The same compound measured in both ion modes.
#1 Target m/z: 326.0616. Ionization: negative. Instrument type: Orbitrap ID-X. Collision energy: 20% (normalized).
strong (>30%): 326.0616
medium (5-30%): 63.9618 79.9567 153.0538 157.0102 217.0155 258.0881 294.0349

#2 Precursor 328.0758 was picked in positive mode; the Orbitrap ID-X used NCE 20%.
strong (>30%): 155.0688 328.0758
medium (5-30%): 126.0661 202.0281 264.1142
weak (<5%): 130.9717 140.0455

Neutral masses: 327.0689 from 326.0616 as [M-H]-; 327.0685 from 328.0758 as [M+H]+.
formula: C13H14FN3O4S
fragments: from the [M+H]+ precursor, 202.0281 C6H8N3O3S+; 155.0688 C6H9N3O2+; 126.0661 C5H8N3O+
smiles: O=S(=O)(Cc1ccccc1F)Nc1cnc(OC)nc1OC
